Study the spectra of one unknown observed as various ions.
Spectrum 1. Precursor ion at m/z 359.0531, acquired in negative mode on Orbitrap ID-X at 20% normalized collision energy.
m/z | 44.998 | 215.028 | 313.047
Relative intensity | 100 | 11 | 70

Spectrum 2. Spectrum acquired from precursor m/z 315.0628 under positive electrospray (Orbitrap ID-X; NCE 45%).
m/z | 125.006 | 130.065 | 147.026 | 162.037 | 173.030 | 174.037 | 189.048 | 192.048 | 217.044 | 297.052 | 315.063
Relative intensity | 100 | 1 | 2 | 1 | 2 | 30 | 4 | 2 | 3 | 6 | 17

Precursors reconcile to 314.0549 from 359.0531 as [M+HCOO]-, 314.0555 from 315.0628 as [M+H]+.
Formula: C16H14N2OS2
Fragments: from the [M+HCOO]- precursor, 313.047 C16H13N2OS2-; 215.028 C11H7N2OS-
Smiles: Cc1ccc(C(=O)NCc2cncc(-c3cccs3)c2)s1
